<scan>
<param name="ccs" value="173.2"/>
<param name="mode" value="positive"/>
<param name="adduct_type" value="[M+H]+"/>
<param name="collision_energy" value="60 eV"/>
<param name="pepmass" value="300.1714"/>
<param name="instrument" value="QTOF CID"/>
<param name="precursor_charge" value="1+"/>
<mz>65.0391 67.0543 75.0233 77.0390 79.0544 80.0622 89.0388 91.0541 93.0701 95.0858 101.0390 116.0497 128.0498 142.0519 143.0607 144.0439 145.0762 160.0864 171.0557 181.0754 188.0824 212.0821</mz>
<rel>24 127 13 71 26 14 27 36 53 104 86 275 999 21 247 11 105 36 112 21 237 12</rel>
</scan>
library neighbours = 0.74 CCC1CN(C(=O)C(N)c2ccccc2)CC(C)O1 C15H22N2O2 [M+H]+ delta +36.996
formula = C17H21N3O2
fragments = 188.0824 C10H10N3O+, 143.0607 C9H7N2+, 128.0498 C9H6N+
smiles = CC1(CO)CCCC1Nc1cc(C(N)=O)c2ccccc2n1
name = 2-{[2-(hydroxymethyl)-2-methylcyclopentyl]amino}quinoline-4-carboxamide
